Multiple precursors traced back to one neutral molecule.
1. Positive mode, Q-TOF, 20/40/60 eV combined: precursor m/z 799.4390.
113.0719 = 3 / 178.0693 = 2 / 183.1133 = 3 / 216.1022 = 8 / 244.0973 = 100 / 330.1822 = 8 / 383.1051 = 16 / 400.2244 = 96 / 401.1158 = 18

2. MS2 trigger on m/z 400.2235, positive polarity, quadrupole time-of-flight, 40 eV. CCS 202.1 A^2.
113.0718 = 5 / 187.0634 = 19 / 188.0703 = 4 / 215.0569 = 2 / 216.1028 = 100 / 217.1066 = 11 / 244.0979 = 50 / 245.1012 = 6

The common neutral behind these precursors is 399.2159 from 799.4390 as [2M+H]+; 399.2162 from 400.2235 as [M+H]+.
Identify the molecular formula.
C22H29N3O4
Interpreted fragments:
from the [M+H]+ precursor, 244.0979 C14H14NO3+, 216.1028 C13H14NO2+, 187.0634 C11H9NO2+, 113.0718 C5H9N2O+
Proposed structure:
CCOc1cc2c(c3[nH]c(C(=O)N4CCN(C(=O)C(C)C)CC4)cc13)OC(C)C2
